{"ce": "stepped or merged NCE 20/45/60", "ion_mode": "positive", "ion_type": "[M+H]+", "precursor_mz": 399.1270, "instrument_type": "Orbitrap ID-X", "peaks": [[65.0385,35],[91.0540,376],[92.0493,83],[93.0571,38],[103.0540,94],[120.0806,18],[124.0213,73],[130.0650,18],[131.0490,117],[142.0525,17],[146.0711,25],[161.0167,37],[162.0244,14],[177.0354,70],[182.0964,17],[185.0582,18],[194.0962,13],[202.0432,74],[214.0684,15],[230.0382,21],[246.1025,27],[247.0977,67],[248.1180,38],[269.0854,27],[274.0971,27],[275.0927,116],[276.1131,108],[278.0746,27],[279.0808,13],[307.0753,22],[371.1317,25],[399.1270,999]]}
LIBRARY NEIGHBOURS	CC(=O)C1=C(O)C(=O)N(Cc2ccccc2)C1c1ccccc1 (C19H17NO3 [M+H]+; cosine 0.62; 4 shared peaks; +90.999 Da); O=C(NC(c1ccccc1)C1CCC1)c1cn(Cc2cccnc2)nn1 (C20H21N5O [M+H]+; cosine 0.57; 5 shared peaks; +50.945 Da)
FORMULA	C23H18N4OS
DIAGNOSTIC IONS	91.0540 = benzyl/tropylium
SMILES	O=C1C(Cc2ccccc2)N=C2c3ccccc3N=C(SCc3ccncc3)N12
